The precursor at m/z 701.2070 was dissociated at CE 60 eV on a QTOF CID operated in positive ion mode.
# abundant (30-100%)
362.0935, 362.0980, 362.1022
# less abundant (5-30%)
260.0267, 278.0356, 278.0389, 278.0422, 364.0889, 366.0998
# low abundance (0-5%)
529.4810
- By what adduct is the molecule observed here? [2M+Na]+
- Which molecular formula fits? C15H21N3O2S2
- how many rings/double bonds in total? 7
- SMILES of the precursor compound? Cc1sc2nc(SCCOC3CCCCO3)nc(N)c2c1C
